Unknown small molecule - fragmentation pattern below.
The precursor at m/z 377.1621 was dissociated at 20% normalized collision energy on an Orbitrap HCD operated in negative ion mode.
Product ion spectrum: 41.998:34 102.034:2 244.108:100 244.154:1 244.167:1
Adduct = [M-H]-
Neutral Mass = 378.1692
Fragments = 244.108 C13H14N3O2-; 41.998 CNO-
Diagnostic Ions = 41.998 = cyanate
Formula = C21H22N4O3
Smiles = O(CC)c1ncc(C)c2c1C(c1ccc(C#N)cc1OC)C(C(N)=O)=C(C)N2
Name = Finerenone
